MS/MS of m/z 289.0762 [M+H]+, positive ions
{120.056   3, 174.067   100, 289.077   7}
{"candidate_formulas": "C10H13FN4O3S (-1.1 ppm), C11H19Cl2FO3 (-2.1 ppm), C11H17N2O3PS (-2.9 ppm), C13H12N4O2S (+2.9 ppm), C10H22ClO3PS (-9.2 ppm); 50 CHNOPSFCl formulas within 10 ppm", "formula": "C13H12N4O2S", "precursor_ion": "C13H13N4O2S+", "smiles": "c1(-c2ccccn2)noc(CCn2c(C)csc2=O)n1", "name": "4-methyl-3-{2-[3-(pyridin-2-yl)-1,2,4-oxadiazol-5-yl]ethyl}-2,3-dihydro-1,3-thiazol-2-one", "instrument": "Bruker timsTOF Pro 2", "collision_energy": "20 eV", "ccs": "155.2"}
